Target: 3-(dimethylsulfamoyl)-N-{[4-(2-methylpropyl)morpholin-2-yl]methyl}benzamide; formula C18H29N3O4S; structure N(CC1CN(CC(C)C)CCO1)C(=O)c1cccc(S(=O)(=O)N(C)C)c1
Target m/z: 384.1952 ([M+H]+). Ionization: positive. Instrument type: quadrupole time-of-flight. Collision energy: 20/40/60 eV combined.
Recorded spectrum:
strong (>30%): 384.1960 [C18H30N3O4S+]
medium (5-30%): 100.0761 [C5H10NO+] 105.0339 [C7H5O+] 156.1387 [C9H18NO+] 168.9960 [C7H5O3S+] 212.0382 [C9H10NO3S+]
weak (<5%): 77.0385 [C6H5+] 121.0288 142.1232 [C8H16NO+] 214.0416
